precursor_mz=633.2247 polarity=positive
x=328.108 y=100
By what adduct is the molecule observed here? [2M+Na]+
Empirical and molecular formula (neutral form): C15H16FN3O3
Instrument: Bruker timsTOF Pro 2
CE: 20 eV
Collision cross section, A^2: 247.5
